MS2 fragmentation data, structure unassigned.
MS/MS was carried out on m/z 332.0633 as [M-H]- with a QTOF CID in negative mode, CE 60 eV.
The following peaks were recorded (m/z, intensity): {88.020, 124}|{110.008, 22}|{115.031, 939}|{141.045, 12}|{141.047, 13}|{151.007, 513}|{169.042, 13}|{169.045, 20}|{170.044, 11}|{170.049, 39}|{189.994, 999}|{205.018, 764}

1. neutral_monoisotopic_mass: 333.0703
2. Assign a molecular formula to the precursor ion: C16H15ClN3OS-
3. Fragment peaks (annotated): 205.018 C10H6ClN2O-, 189.994 C9H3ClN2O-, 115.031 C7H3N2-
4. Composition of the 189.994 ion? C9H3ClN2O-
5. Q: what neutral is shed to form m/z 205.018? C6H9NS
6. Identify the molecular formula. C16H16ClN3OS
7. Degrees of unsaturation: 10
8. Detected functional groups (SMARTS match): amide, tertiary amine, nitrile, benzene ring, thiophene, aryl chloride
9. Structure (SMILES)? c1cc(C#N)c(Cl)cc1NC(=O)C(C)N(C)Cc1cccs1
